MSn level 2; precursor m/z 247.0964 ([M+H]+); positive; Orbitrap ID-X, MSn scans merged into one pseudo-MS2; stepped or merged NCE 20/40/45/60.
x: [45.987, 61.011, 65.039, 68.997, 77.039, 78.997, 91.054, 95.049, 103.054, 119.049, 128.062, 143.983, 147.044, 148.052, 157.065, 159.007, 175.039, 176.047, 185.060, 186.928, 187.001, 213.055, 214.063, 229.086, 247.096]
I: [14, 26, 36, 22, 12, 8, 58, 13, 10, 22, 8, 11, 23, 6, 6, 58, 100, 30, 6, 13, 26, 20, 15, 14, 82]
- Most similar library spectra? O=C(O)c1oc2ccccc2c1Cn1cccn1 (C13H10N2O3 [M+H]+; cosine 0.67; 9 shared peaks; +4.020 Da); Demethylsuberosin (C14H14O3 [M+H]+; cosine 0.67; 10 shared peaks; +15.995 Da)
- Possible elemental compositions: C14H14O4 (-0.3 ppm), C7H14N6O2S (-3.1 ppm), C9H17F3O2S (-4.1 ppm); 9 CHNOPSFCl formulas within 5 ppm
- What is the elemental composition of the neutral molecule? C14H14O4
- Identify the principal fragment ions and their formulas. 214.063 C13H10O3+; 213.055 C13H9O3+; 176.047 C10H8O3+; 175.039 C10H7O3+; 147.044 C9H7O2+; 119.049 C8H7O+; 91.054 C7H7+; 65.039 C5H5+
- Loss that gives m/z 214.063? CH5O
- Class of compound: Phenylpropanoids and polyketides > Coumarins and derivatives > Furanocoumarins
- Translate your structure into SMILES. CC(C)(O)C1Cc2cc3ccc(=O)oc3cc2O1
- Chemical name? Marmesin
- Known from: Angelica gigas, Angelica decursiva and 52 more
